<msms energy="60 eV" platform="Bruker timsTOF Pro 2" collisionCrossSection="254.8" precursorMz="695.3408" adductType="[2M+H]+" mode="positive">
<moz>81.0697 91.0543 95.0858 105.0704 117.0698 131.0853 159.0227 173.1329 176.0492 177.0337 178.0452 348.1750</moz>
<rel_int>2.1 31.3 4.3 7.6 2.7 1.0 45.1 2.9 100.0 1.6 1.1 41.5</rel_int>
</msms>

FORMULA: C18H25N3O2S
FRAGMENTS: 105.0704 C8H9+; 95.0858 C7H11+; 91.0543 C7H7+
SMILES: Cc1nc(S(=O)(=O)NCC2(c3ccccc3)CCCCC2)cn1C
